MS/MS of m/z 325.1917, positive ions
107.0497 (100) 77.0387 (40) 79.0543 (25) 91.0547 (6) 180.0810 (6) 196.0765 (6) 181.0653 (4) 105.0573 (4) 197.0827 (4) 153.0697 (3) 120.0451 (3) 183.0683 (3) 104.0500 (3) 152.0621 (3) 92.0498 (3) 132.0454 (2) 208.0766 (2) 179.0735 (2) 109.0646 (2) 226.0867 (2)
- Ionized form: [M+H]+
- Which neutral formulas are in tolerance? C11H26FN6O2P (+1.6 ppm), C20H24N2O2 (+2.0 ppm), C15H22F2N6 (-9.2 ppm); 27 CHNOPSFCl formulas within 10 ppm
- Which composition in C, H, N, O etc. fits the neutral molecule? C20H24N2O2
- Proposed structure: CC(C)Oc1ccccc1CNc1ccc(C(=O)NC2CC2)cc1
- Instrument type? Bruker timsTOF Pro 2
- Energy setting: 60 eV
- CCS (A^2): 188.4
